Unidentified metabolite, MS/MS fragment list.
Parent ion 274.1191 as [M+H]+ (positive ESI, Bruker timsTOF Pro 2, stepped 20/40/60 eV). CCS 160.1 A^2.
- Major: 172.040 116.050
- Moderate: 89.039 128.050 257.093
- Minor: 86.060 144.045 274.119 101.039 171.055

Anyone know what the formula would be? C14H15N3O3. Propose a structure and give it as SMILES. NC(=O)CCCNC(=O)c1cc2ccccc2[nH]c1=O.
